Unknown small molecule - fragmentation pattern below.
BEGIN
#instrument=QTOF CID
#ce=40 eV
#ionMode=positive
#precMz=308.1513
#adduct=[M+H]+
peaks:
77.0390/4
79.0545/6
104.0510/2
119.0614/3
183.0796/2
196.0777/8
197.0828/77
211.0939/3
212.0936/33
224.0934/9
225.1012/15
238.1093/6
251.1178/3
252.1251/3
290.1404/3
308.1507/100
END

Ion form [M+H]+; neutral M computed as 308.1513 - 1.0073 = 307.1440.
The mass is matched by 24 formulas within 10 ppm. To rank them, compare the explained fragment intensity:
C17H17N5O +2.3 ppm, 98%
C9H21N7O3S +4.4 ppm, 95%
C16H21NO5 +6.7 ppm, 91%
C14H23F2NO2S +7.4 ppm, 91%
We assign C17H17N5O, which fits the MS/MS peaks best (+2.3 ppm; RDBE = 12).
Main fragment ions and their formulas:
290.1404 C17H16N5+, loss of water (H2O)
238.1093 C13H12N5+, loss of C4H6O
224.0934 C12H10N5+, loss of C5H8O
212.0936 C11H10N5+, loss of C6H8O
197.0828 C11H9N4+, loss of C6H9NO
79.0545 C6H7+, loss of C11H11N5O
77.0390 C6H5+, loss of C11H13N5O; phenyl
On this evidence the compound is N-{7-oxabicyclo[2.2.1]heptan-2-yl}-3-phenyl-[1,2,4]triazolo[4,3-b]pyridazin-6-amine (C17H17N5O), SMILES c1ccc(-c2nnc3ccc(NC4CC5CCC4O5)nn23)cc1.
